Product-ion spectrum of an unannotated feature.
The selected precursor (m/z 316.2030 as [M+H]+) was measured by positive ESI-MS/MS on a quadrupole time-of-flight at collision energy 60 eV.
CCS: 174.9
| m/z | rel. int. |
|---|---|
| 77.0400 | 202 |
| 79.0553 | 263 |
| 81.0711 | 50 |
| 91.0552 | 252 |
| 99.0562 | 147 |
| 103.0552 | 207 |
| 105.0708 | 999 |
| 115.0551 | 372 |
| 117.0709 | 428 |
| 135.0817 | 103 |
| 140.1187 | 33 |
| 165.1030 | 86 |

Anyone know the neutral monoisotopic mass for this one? 315.1947. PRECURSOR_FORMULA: C18H26N3O2+. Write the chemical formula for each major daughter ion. 117.0709 C9H9+; 115.0551 C9H7+; 105.0708 C8H9+; 103.0552 C8H7+; 99.0562 C4H7N2O+; 91.0552 C7H7+; 79.0553 C6H7+; 77.0400 C6H5+. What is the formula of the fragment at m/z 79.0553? C6H7+. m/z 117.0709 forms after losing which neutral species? C9H17N3O2. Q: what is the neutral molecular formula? C18H25N3O2. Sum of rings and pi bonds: 8. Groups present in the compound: alcohol, secondary amine, benzene ring. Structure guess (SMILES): Cc1nnc(CC2CCC(NC(C)c3cccc(CO)c3)C2)o1.
